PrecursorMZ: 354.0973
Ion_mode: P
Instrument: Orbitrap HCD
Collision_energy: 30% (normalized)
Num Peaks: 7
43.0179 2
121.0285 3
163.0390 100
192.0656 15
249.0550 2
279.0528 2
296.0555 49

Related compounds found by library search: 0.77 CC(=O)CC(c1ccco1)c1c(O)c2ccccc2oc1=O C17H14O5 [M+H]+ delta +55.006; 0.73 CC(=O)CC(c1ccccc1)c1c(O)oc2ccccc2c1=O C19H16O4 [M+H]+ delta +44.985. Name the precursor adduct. [M+H]+. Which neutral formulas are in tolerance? C19H15NO6 (+0.2 ppm), C12H21ClFN5S2 (-3.0 ppm), C11H13FN9O2P (-3.9 ppm), C10H20ClF3N3O3P (+4.9 ppm); 48 CHNOPSFCl formulas within 5 ppm. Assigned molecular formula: C19H15NO6. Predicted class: Hydroxycoumarins. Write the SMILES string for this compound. CC(=O)CC(c1ccc([N+](=O)[O-])cc1)c1c(O)c2ccccc2oc1=O. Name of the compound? Acenocoumarol.
